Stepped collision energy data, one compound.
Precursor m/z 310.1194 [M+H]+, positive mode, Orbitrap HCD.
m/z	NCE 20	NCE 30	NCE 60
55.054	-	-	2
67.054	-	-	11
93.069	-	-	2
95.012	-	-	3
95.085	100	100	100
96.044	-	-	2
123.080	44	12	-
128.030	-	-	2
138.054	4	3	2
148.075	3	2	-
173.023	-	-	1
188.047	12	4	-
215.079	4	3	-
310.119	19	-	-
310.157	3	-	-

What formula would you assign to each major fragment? 188.047 C8H11ClNO2+; 123.080 C8H11O+; 95.085 C7H11+; 67.054 C5H7+. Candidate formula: C16H20ClNO3. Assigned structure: COc1cc(NC(=O)C2CC3CCC2C3)c(OC)cc1Cl.
